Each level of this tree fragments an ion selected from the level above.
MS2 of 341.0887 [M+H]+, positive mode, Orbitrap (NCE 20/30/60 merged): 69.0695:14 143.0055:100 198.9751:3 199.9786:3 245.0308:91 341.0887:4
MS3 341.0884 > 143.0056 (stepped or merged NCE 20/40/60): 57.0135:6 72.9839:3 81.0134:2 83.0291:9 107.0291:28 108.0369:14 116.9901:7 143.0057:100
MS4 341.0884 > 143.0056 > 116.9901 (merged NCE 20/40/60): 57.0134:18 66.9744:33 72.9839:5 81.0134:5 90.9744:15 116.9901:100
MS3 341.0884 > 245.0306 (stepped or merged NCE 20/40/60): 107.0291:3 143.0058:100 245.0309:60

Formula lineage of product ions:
C16H19ClFN2OS+ -(C9H14N2OS)-> C7H5ClF+ -(C2H2)-> C5H3ClF+
C16H19ClFN2OS+ -(C6H8O)-> C10H11ClFN2S+
Q: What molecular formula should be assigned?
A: C16H18ClFN2OS
Q: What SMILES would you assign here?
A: O=C(C1CCCC1)N1CCN=C1SCc1c(F)cccc1Cl
